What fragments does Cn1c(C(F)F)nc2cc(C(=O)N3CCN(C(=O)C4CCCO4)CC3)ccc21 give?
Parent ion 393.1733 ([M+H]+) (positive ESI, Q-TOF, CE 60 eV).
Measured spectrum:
71.050;23
104.050;65
130.053;495
161.052;39
181.058;593
199.069;33
209.057;999
CCS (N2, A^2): 197.4
